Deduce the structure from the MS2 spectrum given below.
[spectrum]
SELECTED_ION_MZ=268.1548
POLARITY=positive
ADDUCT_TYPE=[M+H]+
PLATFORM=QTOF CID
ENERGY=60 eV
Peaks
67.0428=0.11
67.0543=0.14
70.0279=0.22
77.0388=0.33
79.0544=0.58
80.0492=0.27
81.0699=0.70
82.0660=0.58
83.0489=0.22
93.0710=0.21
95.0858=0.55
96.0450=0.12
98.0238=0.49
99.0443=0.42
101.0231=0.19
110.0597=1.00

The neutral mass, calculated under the [M+H]+ assumption, is 268.1548 - 1.0073 = 267.1475 Da.
At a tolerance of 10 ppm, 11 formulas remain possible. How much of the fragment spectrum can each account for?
C14H21NO4 +1.7 ppm, 100%
C15H17N5 -3.3 ppm, 80%
C15H22FNS +6.8 ppm, 57%
C12H18FN5O -7.5 ppm, 82%
Evidence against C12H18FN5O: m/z 101.0231 is matched only by C4H5O3+ from C14H21NO4.
Fragment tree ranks C14H21NO4 first (+1.7 ppm, RDBE 5).
Fragment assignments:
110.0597 C6H8NO+, loss of C8H14O3
99.0443 C5H7O2+, loss of C9H15NO2
98.0238 C4H4NO2+, loss of C10H18O2
95.0858 C7H11+, loss of C7H11NO4
82.0660 C5H8N+, loss of C9H14O4
81.0699 C6H9+, loss of C8H13NO4
80.0492 C5H6N+, loss of C9H16O4
79.0544 C6H7+, loss of C8H15NO4
77.0388 C6H5+, loss of C8H17NO4
Match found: C14H21NO4 / O=C(CC1=CCCCC1)N1CCC(O)(C(=O)O)CC1
